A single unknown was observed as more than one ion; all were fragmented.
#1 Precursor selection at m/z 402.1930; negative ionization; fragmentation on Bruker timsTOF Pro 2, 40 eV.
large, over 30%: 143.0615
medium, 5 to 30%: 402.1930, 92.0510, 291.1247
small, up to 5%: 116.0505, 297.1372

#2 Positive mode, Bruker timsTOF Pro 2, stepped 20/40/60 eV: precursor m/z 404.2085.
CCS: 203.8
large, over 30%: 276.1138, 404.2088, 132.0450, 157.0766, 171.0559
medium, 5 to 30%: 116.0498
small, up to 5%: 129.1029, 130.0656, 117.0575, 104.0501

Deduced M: 403.2003 from 402.1930 as [M-H]-, 403.2012 from 404.2085 as [M+H]+.
- Suggest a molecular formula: C23H25N5O2
- Write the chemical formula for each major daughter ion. from the [M-H]- precursor, 291.1247 C17H15N4O-; 143.0615 C9H7N2-; 92.0510 C6H6N-
- Give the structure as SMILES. NC(=O)C1CCCN(Cc2ccccc2NC(=O)c2ccn(-c3ccccc3)n2)C1
